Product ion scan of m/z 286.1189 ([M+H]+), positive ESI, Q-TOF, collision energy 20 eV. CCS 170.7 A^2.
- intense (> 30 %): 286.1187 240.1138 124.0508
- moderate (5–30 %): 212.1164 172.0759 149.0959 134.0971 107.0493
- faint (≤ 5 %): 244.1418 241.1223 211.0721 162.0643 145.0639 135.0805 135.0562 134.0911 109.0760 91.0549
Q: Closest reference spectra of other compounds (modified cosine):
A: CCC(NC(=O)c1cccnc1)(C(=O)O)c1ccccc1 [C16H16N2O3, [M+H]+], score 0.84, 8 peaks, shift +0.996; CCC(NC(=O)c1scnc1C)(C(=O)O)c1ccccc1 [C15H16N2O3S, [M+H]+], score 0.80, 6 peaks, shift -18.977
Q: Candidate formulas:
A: C15H15N3O3 (+1.0 ppm), C12H16FN3O4 (-3.0 ppm), C10H15F4N3O2 (+5.6 ppm), C9H17F2N3O5 (-7.0 ppm), C7H20ClN7OS (-7.8 ppm); 29 CHNOPSFCl formulas within 10 ppm
Q: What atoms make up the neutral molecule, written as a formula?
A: C15H15N3O3
Q: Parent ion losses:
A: CH2O2 (formic acid (or H2O + CO)) to 240.1138
Q: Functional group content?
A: carboxylic acid; amide; benzene ring
Q: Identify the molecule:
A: 2-phenyl-2-[(pyridazin-4-yl)formamido]butanoic acid
Q: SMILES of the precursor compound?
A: CCC(NC(=O)c1ccnnc1)(C(=O)O)c1ccccc1
